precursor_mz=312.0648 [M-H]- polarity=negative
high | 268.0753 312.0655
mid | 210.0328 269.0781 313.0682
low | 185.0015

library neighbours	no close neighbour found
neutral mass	313.0717
candidate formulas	C7H15F4N3O4S (+0.4 ppm), C13H8FN7O2 (-0.9 ppm), C14H16ClNO5 (+1.2 ppm), C11H17ClFNO6 (-2.4 ppm), C14H17Cl2N3O (-8.9 ppm); 62 CHNOPSFCl formulas within 10 ppm
formula	C14H16ClNO5
smiles	C1(CC(=O)O)COCCN1C(=O)c1ccc(Cl)c(OC)c1
instrument	Bruker timsTOF Pro 2
collision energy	20 eV
ccs	169.9
